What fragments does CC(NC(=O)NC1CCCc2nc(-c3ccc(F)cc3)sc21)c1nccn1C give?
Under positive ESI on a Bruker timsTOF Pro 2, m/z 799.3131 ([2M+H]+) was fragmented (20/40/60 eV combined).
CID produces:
[109.077, 11],[126.103, 18] C6H12N3+,[152.082, 20] C7H10N3O+,[169.112, 5],[400.161, 100] C20H23FN5OS+
Collision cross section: 271.9
